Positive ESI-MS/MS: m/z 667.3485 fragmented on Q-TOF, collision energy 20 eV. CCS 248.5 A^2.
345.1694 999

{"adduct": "[2M+Na]+", "formula": "C19H22N4O", "fragments": "345.1694 C19H22N4NaO+", "rdbe": "11"}
